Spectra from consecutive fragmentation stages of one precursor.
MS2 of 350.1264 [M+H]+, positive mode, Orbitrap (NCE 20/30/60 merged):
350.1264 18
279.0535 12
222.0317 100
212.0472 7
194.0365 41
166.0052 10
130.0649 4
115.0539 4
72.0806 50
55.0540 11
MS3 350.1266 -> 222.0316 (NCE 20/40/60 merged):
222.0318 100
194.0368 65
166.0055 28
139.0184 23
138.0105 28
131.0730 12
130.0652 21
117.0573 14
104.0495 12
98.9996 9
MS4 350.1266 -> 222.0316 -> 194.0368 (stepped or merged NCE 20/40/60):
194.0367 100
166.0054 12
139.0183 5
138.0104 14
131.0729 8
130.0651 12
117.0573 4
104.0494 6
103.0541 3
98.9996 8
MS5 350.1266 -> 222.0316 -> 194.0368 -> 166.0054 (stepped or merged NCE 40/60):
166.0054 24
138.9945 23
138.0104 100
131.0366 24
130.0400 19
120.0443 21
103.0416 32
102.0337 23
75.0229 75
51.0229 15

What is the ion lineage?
C17H21ClN3O3+ -(C6H12N2O)-> C11H9ClNO2+ -(CO)-> C10H9ClNO+ -(C2H4)-> C8H5ClNO+
Formula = C17H20ClN3O3
Name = 4-[2-chloro-5-(2-oxopyrrolidin-1-yl)benzoyl]-5,5-dimethylpiperazin-2-one
Smiles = CC1(C)CNC(=O)CN1C(=O)c1cc(N2CCCC2=O)ccc1Cl
